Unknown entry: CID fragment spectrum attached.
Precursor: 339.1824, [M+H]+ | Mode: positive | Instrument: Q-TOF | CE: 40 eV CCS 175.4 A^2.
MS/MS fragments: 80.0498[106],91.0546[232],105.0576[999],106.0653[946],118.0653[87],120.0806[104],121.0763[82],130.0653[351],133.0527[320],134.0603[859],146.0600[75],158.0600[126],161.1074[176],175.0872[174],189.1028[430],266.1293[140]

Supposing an [M+H]+ ion, M works out to 339.1824 - 1.0073 = 338.1751 Da.
Taking C19H22N4O2 from the 38 candidates at 10 ppm (+2.5 ppm error, RDBE 11).
Breaking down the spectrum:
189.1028 C11H13N2O+, loss of C8H10N2O
161.1074 C10H13N2+, loss of C9H10N2O2
134.0603 C8H8NO+, loss of C11H15N3O
130.0653 C9H8N+, loss of C10H15N3O2
106.0653 C7H8N+, loss of C12H15N3O2
105.0576 C7H7N+, loss of C12H16N3O2
91.0546 C7H7+, loss of C12H16N4O2; benzyl/tropylium
The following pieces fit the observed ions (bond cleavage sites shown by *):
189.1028 *CC1CC(=O)N(C)C1c1ccncc1
134.0603 *Cc1ccc(C(N)=O)cc1
106.0653 *NCc1ccc(*)cc1
105.0576 *NCc1ccc(*)cc1
The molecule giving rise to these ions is c1cc(C2C(CNCc3ccc(C(N)=O)cc3)CC(=O)N2C)ccn1 (C19H22N4O2).
